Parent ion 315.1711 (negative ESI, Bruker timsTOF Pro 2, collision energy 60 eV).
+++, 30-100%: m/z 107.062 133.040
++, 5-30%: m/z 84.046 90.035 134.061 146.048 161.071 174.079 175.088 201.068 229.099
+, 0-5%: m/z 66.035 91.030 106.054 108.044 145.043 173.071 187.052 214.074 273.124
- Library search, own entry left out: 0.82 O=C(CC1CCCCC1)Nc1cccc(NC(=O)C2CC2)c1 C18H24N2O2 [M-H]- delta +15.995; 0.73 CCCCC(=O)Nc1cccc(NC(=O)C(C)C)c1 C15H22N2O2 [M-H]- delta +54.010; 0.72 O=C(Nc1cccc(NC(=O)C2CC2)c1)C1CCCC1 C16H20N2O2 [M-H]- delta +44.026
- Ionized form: [M-H]-
- Candidate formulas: C18H24N2O3 (-1.0 ppm), C10H26ClFN6O2 (-1.9 ppm), C13H27F3N2OS (-3.9 ppm), C8H25FN8O2S (-6.8 ppm); 25 CHNOPSFCl formulas within 10 ppm
- What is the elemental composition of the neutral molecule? C18H24N2O3
- Contained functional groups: amide, benzene ring
- Compound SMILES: CC(C(=O)Nc1cccc(NC(=O)C2CC2)c1)C1CCOCC1
- Name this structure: N-{3-[2-(oxan-4-yl)propanamido]phenyl}cyclopropanecarboxamide
